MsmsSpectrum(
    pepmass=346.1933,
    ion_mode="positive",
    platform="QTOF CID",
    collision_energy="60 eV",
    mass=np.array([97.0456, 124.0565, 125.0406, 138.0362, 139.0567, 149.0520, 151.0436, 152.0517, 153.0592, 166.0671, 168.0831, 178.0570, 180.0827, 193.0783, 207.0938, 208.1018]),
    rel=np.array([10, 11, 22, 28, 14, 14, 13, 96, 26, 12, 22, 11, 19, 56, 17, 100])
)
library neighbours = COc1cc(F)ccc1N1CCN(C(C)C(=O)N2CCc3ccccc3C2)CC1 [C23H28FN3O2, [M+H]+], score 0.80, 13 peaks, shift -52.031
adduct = [M+H]+
formula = C19H24FN3O2
groups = methoxy; tertiary amine; aniline nitrogen; benzene ring; piperazine; aryl fluoride
smiles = COc1cc(F)ccc1N1CCN(Cc2noc3c2CCCC3)CC1
name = 3-{[4-(4-fluoro-2-methoxyphenyl)piperazin-1-yl]methyl}-4,5,6,7-tetrahydro-1,2-benzoxazole
